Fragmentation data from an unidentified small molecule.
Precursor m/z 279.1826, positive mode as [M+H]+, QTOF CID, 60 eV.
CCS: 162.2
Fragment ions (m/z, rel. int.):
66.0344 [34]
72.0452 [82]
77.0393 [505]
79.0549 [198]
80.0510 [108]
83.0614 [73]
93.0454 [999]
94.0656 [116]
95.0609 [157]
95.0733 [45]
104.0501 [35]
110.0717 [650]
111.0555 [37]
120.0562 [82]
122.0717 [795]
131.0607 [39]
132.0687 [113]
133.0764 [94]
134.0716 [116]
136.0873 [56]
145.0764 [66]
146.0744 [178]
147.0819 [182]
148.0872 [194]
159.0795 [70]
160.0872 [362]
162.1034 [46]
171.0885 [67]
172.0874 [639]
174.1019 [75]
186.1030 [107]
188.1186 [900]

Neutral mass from [M+H]+: 279.1826 - 1.0073 = 278.1753 Da.
10 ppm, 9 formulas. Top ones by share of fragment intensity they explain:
C11H23FN4O3 -0.3 ppm, 9%
C12H27N2O3P -2.2 ppm, 8%
C14H22N4O2 +3.8 ppm, 86%
C9H23ClN8 +6.8 ppm, 8%
C9H20F2N8 -9.3 ppm, 44%
The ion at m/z 72.0452 discriminates the candidates: C14H22N4O2 gives C3H6NO+, while C9H20F2N8 offers no subformula.
Most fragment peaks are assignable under C14H22N4O2, so it is kept (+3.8 ppm, RDBE 6).
Main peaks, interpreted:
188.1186 C11H14N3+, loss of C3H9NO2
172.0874 C10H10N3+, loss of C4H13NO2
160.0872 C9H10N3+, loss of C5H13NO2
148.0872 C8H10N3+, loss of C6H13NO2
122.0717 C6H8N3+, loss of C8H15NO2
110.0717 C5H8N3+, loss of C9H15NO2
95.0609 C5H7N2+, loss of C9H16N2O2
93.0454 C5H5N2+, loss of C9H18N2O2
79.0549 C6H7+, loss of C8H16N4O2
Result: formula C14H22N4O2, SMILES C1N(c2ncc(C)cn2)CCCC1(O)CC(=O)N(C)C
